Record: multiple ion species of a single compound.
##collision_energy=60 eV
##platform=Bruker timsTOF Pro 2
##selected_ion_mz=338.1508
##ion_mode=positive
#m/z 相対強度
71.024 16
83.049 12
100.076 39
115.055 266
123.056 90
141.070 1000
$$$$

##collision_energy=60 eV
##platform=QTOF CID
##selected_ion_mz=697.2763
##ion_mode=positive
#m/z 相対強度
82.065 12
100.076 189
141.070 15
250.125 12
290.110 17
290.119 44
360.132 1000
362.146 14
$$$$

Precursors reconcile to 337.1435 from 338.1508 as [M+H]+; 337.1435 from 697.2763 as [2M+Na]+.
Formula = C19H19N3O3
Fragments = from the [M+H]+ precursor, 141.070 C11H9+, 123.056 C6H7N2O+, 100.076 C5H10NO+
Smiles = C1COCCC1(NC(=O)Cc1ccc2ccccc2c1)c1ncon1
